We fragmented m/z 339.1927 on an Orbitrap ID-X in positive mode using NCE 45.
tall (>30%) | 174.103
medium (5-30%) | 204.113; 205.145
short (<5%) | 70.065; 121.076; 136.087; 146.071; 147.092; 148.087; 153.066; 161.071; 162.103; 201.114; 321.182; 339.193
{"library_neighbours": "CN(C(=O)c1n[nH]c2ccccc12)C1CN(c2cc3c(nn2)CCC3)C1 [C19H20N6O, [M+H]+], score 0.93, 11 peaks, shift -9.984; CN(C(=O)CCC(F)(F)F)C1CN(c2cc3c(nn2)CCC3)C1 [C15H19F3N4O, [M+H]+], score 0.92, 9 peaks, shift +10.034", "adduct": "[M+H]+", "formula": "C18H22N6O", "precursor_ion": "C18H23N6O+", "fragments": "205.145 C11H17N4+; 204.113 C11H14N3O+; 174.103 C10H12N3+; 148.087 C8H10N3+", "smiles": "CN(C(=O)c1cc(C2CC2)[nH]n1)C1CN(c2cc3c(nn2)CCC3)C1", "name": "N-(1-{5H,6H,7H-cyclopenta[c]pyridazin-3-yl}azetidin-3-yl)-3-cyclopropyl-N-methyl-1H-pyrazole-5-carboxamide"}
